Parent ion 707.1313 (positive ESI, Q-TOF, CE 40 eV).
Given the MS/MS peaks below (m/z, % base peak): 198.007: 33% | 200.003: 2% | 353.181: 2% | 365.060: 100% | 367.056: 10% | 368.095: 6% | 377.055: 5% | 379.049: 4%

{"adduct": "[2M+Na]+", "formula": "C14H18N2O4S2", "precursor_ion": "C28H36N4NaO8S4+", "smiles": "CC(C)c1ccc(S(=O)Cc2nc(CS(C)(=O)=O)no2)cc1", "name": "3-(methanesulfonylmethyl)-5-{[4-(propan-2-yl)benzenesulfinyl]methyl}-1,2,4-oxadiazole"}
